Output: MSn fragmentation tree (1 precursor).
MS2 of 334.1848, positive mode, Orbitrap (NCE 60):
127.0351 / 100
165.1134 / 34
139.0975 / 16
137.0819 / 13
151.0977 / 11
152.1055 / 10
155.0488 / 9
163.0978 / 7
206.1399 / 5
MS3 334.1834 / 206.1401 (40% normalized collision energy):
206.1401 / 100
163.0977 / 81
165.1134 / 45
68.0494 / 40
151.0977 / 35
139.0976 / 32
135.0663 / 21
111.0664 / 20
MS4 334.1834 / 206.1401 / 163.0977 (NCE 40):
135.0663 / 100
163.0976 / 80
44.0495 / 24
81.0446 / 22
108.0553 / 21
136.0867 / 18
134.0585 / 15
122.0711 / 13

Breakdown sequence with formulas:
C17H22F2N5+, minus C7H6F2 gives C10H16N5+, minus C2H5N gives C8H11N4+
State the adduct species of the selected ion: [M+H]+
Top-ranked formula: C17H21F2N5
In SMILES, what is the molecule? CCNc1nccc(N2CCN(Cc3ccc(F)cc3F)CC2)n1
